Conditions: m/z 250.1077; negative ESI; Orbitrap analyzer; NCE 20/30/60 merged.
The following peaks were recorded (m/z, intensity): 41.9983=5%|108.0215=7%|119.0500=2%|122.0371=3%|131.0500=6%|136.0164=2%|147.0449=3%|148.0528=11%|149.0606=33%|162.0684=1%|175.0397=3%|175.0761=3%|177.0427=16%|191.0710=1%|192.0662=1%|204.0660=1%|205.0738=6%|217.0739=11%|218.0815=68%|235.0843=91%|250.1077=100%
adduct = [M-H]-
precursor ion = C13H16NO4-
neutral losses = CH3 (a methyl radical) to 235.0843, CH4O (methanol) to 218.0815
formula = C13H17NO4
rdbe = 6
groups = amide, phenol, alcohol, methoxy, benzene ring
smiles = C=CCc1cc(OC)c(O)c(C(=O)NCCO)c1
name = Alibendol
